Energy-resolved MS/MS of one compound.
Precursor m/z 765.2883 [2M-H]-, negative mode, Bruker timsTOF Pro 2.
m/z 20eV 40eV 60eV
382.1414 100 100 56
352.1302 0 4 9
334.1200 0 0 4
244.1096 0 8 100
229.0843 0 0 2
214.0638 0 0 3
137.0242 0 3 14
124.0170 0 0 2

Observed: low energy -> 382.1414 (C20H20N3O5-) base peak; high energy -> 244.1096 (C13H14N3O2-) base peak.
Formula: C20H21N3O5
Resolved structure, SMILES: CC1C(=O)Nc2cc(C(=O)NCCOc3ccc4c(c3)OCO4)ccc2N1C
